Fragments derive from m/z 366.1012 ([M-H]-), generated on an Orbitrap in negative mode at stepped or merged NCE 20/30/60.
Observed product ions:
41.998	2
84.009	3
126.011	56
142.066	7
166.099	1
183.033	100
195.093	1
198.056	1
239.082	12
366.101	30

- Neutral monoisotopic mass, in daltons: 367.1088
- Formula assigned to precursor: C20H17ClN3O2-
- For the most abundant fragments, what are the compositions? 239.082 C14H11N2O2-, 183.033 C8H8ClN2O-, 142.066 C10H8N-, 126.011 C6H5ClN-, 84.009 C3H2NO2-
- Any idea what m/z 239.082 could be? C14H11N2O2-
- Lost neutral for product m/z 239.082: C6H6ClN
- Which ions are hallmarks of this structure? 41.998 = cyanate
- State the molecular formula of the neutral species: C20H18ClN3O2
- Sum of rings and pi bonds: 13
- What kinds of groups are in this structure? amide; benzene ring; pyridine; aryl chloride
- Output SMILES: O=C(CCc1ccc2ccccc2n1)NCC(=O)Nc1ccc(Cl)cc1
